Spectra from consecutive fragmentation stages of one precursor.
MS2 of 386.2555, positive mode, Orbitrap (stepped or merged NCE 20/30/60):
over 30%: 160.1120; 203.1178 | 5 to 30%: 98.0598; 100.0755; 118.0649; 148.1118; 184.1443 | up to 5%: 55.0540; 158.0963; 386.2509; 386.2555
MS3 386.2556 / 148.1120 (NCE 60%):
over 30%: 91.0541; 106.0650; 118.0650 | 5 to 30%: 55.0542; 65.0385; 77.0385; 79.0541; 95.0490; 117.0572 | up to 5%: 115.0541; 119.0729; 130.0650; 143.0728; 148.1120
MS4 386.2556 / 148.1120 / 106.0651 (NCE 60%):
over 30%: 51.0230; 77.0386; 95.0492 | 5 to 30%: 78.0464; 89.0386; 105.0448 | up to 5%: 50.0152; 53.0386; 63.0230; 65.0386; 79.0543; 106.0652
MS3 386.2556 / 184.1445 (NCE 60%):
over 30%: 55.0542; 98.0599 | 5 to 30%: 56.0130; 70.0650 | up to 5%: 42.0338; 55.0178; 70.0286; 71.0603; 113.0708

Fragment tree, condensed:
C21H32N5O2+, minus C11H18N4O2 gives C10H14N+, minus C3H6 gives C7H8N+
C21H32N5O2+, minus C12H14N2O gives C9H18N3O+
{"adduct": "[M+H]+", "formula": "C21H31N5O2", "smiles": "C1CN(C(=O)NCc2ccccc2N2CCCC2)CCN1C(=O)N1CCCC1"}
